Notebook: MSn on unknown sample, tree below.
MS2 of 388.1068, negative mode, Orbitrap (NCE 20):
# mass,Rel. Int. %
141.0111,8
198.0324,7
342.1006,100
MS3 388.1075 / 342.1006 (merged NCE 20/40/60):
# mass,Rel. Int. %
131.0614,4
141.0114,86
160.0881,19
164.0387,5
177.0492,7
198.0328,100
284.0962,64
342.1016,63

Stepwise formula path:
C19H19ClN3O4-, minus CH2O2 gives C18H17ClN3O2-
{"adduct": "[M+HCOO]-", "formula": "C18H18ClN3O2", "smiles": "Cc1cc(Cl)ccc1OCC(=O)NCCc1nc2ccccc2[nH]1"}
